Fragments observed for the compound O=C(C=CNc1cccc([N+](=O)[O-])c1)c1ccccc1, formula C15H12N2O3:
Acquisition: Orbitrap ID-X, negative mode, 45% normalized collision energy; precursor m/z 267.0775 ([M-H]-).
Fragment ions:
45.9930 71 NO2-
107.0373 29 C6H5NO-
116.0502 18 C8H6N-
131.0374 27 C8H5NO-
132.0451 93 C8H6NO-
137.0354 100 C6H5N2O2-
144.0452 60 C9H6NO-
218.0608 95
220.0762 38 C15H10NO-
221.0842 25 C15H11NO-
236.0714 57 C15H10NO2-
267.0775 13 C15H11N2O3-
